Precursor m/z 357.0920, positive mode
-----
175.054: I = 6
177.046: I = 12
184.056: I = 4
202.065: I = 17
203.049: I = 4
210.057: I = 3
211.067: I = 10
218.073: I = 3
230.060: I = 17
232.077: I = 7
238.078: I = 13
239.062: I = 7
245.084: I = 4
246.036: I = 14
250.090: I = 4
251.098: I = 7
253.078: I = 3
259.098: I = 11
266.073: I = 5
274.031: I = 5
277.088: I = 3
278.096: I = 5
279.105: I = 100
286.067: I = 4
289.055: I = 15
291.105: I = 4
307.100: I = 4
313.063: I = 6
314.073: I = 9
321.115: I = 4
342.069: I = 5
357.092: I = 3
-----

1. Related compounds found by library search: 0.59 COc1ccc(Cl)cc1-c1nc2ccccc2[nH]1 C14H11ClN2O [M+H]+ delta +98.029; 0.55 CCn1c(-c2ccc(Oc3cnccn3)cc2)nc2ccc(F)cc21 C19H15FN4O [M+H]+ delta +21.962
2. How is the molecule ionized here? [M+H]+
3. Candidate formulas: C19H12N6S (+0.9 ppm), C18H14ClFN4O (+2.0 ppm), C12H21ClF4O3S (+3.1 ppm), C8H15ClF2N10S (-3.2 ppm), C15H20N2O4S2 (-4.8 ppm); 63 CHNOPSFCl formulas within 5 ppm
4. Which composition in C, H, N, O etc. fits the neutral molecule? C18H14ClFN4O
5. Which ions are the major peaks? 342.069 C17H12ClFN4O+; 321.115 C18H14FN4O+; 307.100 C17H12FN4O+; 291.105 C17H12FN4+; 289.055 C15H11ClFN2O+; 286.067 C16H12ClFN2+; 279.105 C16H12FN4+; 245.084 C12H10FN4O+
6. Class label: Organoheterocyclic compounds > Benzodiazepines > 1,4-benzodiazepines
7. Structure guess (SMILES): COc1cc2c(cc1F)C(c1ccccc1Cl)=NC1=C(C)NNC1=N2
8. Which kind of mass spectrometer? Orbitrap ID-X
9. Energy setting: NCE 60
